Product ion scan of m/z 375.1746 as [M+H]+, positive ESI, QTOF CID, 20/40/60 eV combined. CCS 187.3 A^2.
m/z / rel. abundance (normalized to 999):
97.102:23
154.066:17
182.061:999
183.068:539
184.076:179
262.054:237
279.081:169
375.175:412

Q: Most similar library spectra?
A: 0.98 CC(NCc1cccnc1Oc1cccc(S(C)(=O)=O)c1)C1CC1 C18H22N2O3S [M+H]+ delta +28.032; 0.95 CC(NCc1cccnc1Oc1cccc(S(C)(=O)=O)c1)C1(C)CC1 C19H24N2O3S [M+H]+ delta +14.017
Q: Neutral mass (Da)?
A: 374.1664
Q: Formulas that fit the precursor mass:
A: C15H29F3N2OS2 (0.0 ppm), C17H27FN2O4S (-0.6 ppm), C28H22O (+0.7 ppm), C20H26N2O3S (+2.4 ppm), C17H27F5OS (-7.9 ppm); 89 CHNOPSFCl formulas within 10 ppm
Q: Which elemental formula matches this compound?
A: C20H26N2O3S
Q: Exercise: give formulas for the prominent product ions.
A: 279.081 C13H15N2O3S+; 262.054 C13H12NO3S+; 184.076 C12H10NO+; 183.068 C12H9NO+; 182.061 C12H8NO+
Q: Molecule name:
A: (1-cyclopentylethyl)({[2-(3-methanesulfonylphenoxy)pyridin-3-yl]methyl})amine
Q: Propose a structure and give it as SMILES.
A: CC(NCc1cccnc1Oc1cccc(S(C)(=O)=O)c1)C1CCCC1
